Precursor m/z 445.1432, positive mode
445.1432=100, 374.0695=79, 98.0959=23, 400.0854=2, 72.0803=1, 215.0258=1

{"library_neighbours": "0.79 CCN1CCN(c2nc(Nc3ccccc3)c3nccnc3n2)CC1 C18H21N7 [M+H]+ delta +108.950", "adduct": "[M+H]+", "neutral_mass": "444.1364", "formula": "C22H22ClFN4O3", "precursor_ion": "C22H23ClFN4O3+", "groups": "ester, methoxy, tertiary amine, benzene ring, piperazine, pyrimidine, aryl fluoride", "smiles": "CCN1CCN(c2nc3cc(C(=O)OC)ccc3c(=O)n2-c2ccc(F)c(Cl)c2)CC1", "instrument": "Orbitrap ID-X", "collision_energy": "NCE 20%"}
